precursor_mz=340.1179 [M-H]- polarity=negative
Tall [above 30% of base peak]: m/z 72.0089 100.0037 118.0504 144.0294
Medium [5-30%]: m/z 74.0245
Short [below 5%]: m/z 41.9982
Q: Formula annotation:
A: C19H19NO5
Q: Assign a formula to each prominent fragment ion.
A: 144.0294 C5H6NO4-, 118.0504 C4H8NO3-, 100.0037 C3H2NO3-, 74.0245 C2H4NO2-, 72.0089 C2H2NO2-
Q: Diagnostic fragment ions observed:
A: 74.0245 = glycinate; 41.9982 = cyanate
Q: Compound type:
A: Fluorenes
Q: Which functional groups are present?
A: carboxylic acid, alcohol, carbamate, benzene ring
Q: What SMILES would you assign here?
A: CC(O)C(NC(=O)OCC1c2ccccc2-c2ccccc21)C(=O)O
Q: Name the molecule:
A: Fmoc-D-allo-Thr-OH
Q: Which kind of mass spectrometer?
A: Orbitrap ID-X
Q: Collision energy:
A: merged NCE 15/20/60
